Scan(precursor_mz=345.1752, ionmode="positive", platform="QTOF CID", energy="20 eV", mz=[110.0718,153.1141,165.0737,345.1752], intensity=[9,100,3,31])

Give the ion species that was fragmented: [M+H]+
Which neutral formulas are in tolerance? C15H31ClFO3P (-1.2 ppm), C18H24N4OS (+2.4 ppm), C13H24F4N4S (+6.2 ppm), C12H29ClN4O3S (+8.8 ppm), C14H26F2O7 (+9.5 ppm); 49 CHNOPSFCl formulas within 10 ppm
Determine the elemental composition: C18H24N4OS
Formula, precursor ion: C18H25N4OS+
Groups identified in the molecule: amide; thioether; benzene ring
SMILES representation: CC(C)C(Sc1ccccc1)C(=O)N(C)Cc1nnc2n1CCC2
